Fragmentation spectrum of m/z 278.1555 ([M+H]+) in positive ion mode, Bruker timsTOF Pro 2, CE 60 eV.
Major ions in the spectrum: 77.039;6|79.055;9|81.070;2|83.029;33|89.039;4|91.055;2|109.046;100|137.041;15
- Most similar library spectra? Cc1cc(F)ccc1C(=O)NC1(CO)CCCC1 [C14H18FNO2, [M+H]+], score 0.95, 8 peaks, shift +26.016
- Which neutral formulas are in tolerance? C16H20FNO2 (+1.5 ppm), C13H21F2NO3 (-2.6 ppm), C19H19NO (+5.6 ppm); 11 CHNOPSFCl formulas within 10 ppm
- What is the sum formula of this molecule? C16H20FNO2
- Give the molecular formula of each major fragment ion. 137.041 C8H6FO+, 109.046 C7H6F+, 89.039 C7H5+, 79.055 C6H7+, 77.039 C6H5+
- Compound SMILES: Cc1cc(F)ccc1C(=O)NC1C2CCC(C2)C1CO
